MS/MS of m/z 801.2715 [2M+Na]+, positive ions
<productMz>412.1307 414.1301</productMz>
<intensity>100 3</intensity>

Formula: C19H23N3O4S
Precursor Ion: C38H46N6NaO8S2+
Instrument: Bruker timsTOF Pro 2
Collision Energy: 40 eV
Ccs: 271.2
